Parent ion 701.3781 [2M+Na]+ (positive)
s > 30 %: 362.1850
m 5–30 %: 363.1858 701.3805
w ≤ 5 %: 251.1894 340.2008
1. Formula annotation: C20H25N3O2
2. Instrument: Bruker timsTOF Pro 2
3. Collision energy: 20 eV
4. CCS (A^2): 275.0
